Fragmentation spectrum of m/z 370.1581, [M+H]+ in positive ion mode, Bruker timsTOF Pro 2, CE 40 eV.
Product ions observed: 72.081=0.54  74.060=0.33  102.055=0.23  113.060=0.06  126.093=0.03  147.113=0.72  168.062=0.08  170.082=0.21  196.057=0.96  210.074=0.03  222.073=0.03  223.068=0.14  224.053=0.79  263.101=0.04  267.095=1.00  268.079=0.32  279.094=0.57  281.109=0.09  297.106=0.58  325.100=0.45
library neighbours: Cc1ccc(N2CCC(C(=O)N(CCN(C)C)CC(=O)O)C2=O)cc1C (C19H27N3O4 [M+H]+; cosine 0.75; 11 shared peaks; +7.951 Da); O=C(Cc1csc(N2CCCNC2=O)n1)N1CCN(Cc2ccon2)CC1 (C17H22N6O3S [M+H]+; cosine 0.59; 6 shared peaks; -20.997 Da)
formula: C17H21F2N3O4
groups: carboxylic acid; amide; lactam; tertiary amine; benzene ring; aryl fluoride
smiles: OC(=O)CN(CCN(C)C)C(=O)C1CCN(c2ccc(F)c(F)c2)C1=O
